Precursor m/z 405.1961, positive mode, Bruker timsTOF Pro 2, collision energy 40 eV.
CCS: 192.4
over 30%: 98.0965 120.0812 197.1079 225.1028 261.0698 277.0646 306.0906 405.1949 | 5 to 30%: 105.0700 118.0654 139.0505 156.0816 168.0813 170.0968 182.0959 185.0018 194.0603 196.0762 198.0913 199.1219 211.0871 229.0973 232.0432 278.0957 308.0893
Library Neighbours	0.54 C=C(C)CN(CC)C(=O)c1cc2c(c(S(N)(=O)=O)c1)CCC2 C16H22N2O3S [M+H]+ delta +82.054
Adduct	[M+H]+
Formula	C20H28N4O3S
Fragments	306.0906 C14H16N3O3S+; 277.0646 C13H13N2O3S+; 261.0698 C13H13N2O2S+; 170.0968 C12H12N+; 120.0812 C8H10N+; 118.0654 C8H8N+; 105.0700 C8H9+; 98.0965 C6H12N+
Smiles	CC1CCN(Cc2cccc(CNS(=O)(=O)c3cc(C(N)=O)n(C)c3)c2)CC1
